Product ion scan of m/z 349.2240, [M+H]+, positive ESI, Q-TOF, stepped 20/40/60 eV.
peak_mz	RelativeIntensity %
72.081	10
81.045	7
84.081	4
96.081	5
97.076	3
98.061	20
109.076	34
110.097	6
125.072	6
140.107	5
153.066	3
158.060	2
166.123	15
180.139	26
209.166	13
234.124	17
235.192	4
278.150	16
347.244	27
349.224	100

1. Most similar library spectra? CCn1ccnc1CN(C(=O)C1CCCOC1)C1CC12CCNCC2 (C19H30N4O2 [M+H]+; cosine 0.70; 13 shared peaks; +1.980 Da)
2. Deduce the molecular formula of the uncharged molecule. C18H28N4O3
3. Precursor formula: C18H29N4O3+
4. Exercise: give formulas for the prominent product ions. 278.150 C14H20N3O3+; 234.124 C12H16N3O2+; 180.139 C11H18NO+; 109.076 C6H9N2+; 98.061 C5H8NO+
5. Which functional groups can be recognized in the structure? amide, tertiary amine, piperidine, pyrrolidine, pyrimidine
6. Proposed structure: Cn1c(CN2CCC(CC(=O)N3CCCC3)CC2)cc(=O)n(C)c1=O
